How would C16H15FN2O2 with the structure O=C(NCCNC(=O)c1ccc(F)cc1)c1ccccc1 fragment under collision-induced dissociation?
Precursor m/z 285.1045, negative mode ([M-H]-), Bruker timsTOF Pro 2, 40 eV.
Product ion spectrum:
m/z  Intensity
164.0500  5
138.0348  64
120.0457  100
95.0305  29
77.0409  4
77.0392  3
